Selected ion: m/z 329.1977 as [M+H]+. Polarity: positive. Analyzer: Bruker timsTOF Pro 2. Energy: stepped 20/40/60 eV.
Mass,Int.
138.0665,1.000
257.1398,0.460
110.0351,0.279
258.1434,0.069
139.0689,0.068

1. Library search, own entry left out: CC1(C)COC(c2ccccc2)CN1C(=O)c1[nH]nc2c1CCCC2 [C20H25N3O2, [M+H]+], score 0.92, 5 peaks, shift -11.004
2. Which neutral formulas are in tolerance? C12H30Cl2N6 (-1.5 ppm), C18H24N4O2 (+1.5 ppm), C12H26F2N4O4 (-5.4 ppm), C11H21FN10O (+6.2 ppm), C12H29ClN4O4 (+8.2 ppm); 30 CHNOPSFCl formulas within 10 ppm
3. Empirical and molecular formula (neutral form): C18H24N4O2
4. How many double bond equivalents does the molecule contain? 9
5. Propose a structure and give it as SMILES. CCn1nc(C)c(C(=O)N2CC(c3ccccc3)OCC2(C)C)n1
